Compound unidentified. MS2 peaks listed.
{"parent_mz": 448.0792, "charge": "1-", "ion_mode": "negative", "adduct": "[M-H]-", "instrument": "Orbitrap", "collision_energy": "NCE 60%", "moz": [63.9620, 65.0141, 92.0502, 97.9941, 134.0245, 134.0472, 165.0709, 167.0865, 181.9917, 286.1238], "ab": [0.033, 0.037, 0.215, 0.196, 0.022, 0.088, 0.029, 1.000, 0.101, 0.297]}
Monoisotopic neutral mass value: 449.0868. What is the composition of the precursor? C23H18N3O3S2-. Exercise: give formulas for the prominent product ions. 286.1238 C20H16NO-, 167.0865 C13H11-, 92.0502 C6H6N-. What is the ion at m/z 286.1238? C20H16NO-. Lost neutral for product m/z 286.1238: C3H2N2O2S2. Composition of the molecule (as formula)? C23H19N3O3S2. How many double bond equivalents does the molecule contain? 16. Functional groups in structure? amide, sulfonamide, benzene ring, thiazole. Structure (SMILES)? O=C(Nc1ccc(S(=O)(=O)Nc2nccs2)cc1)C(c1ccccc1)c1ccccc1.
